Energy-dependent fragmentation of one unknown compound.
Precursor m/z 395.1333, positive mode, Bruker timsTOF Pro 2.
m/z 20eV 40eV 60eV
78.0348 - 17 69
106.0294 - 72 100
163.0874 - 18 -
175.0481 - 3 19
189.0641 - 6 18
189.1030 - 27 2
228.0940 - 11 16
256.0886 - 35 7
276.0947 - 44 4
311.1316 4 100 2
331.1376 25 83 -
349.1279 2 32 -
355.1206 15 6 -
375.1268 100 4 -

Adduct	[M+H]+
Fragments	375.1268 C18H17F2N4O3+, 355.1206 C18H16FN4O3+, 349.1279 C17H16F3N4O+, 189.0641 C8H8F3N2+, 175.0481 C7H6F3N2+
Formula	C18H17F3N4O3
Smiles	FC(F)(F)c1ccc(N2CCCN(C(=O)c3ccc(C(=O)O)nc3)CC2)nc1
